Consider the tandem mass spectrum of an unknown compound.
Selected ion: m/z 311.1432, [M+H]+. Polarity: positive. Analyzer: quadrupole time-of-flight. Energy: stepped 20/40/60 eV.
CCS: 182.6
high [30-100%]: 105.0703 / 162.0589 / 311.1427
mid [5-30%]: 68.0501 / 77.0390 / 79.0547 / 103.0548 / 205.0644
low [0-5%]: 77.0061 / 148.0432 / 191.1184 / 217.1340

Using [M+H]+, the arithmetic 311.1432 - 1.0073 gives 310.1359 Da for M.
Mass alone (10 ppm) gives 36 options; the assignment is C15H22N2O3S, error +2.6 ppm, RDBE 6.
Annotated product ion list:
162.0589 C6H12NO2S+, loss of C9H11NO
105.0703 C8H9+, loss of C7H14N2O3S
103.0548 C8H7+, loss of C7H16N2O3S
79.0547 C6H7+, loss of C9H16N2O3S
77.0390 C6H5+, loss of C9H18N2O3S; phenyl
Candidate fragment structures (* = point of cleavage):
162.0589 *CN1CC(S(=O)(=O)CC)C1
105.0703 *Cc1cccc(C)c1
103.0548 *Cc1cccc(C)c1
79.0547 *c1cccc(*)c1
Assigned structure CCS(=O)(=O)C1CN(CC(=O)NCc2cccc(C)c2)C1; molecular formula C15H22N2O3S.
Positional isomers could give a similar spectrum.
